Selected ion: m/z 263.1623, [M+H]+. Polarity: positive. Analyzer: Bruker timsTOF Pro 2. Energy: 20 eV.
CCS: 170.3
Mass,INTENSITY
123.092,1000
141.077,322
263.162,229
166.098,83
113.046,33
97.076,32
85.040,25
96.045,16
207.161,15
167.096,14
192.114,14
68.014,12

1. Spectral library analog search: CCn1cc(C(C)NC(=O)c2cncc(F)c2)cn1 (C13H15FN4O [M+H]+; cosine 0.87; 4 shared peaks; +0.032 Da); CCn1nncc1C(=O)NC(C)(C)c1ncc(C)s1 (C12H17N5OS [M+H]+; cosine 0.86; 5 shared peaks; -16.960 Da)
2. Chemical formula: C12H18N6O
3. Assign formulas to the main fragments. 166.098 C8H12N3O+, 141.077 C5H9N4O+, 123.092 C7H11N2+, 113.046 C3H5N4O+, 97.076 C5H9N2+
4. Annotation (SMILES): CCn1nncc1C(=O)NC(C)c1cn(C)nc1C
